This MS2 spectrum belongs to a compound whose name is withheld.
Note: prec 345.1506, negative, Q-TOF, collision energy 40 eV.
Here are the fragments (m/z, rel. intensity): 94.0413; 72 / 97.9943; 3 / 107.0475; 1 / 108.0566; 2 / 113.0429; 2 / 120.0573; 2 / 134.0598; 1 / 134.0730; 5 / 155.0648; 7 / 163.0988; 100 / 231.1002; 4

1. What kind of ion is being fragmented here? [M-H]-
2. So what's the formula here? C16H22N6OS
3. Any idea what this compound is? N-[4-(butan-2-yl)-1,3-thiazol-2-yl]-4-(pyrazin-2-yl)piperazine-1-carboxamide
4. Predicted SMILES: N(C(=O)N1CCN(c2cnccn2)CC1)c1nc(C(C)CC)cs1
